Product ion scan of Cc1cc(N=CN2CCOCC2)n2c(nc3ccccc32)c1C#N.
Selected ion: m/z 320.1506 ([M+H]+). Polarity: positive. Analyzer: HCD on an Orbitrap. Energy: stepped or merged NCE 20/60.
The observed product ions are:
86.060 2 C4H8NO+
98.060 2 C5H8NO+
196.086 2
207.079 2 C13H9N3+
208.087 18 C13H10N3+
223.097 13 C13H11N4+
233.082 4 C14H9N4+
235.097 22 C14H11N4+
249.113 4 C15H13N4+
320.150 100 C18H18N5O+
